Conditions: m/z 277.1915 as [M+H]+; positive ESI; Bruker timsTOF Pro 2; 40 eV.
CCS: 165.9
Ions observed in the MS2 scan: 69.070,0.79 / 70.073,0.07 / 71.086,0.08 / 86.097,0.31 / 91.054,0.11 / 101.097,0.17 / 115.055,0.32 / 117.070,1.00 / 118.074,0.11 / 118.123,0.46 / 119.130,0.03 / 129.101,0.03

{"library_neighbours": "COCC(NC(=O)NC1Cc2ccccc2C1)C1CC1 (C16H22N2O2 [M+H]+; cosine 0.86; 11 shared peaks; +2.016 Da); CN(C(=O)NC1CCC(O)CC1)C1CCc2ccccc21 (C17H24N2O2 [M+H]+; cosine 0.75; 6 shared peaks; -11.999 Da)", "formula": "C16H24N2O2", "precursor_ion": "C16H25N2O2+", "diagnostic_ions": "91.054 = benzyl/tropylium", "smiles": "COCC(NC(=O)NC1Cc2ccccc2C1)C(C)C"}
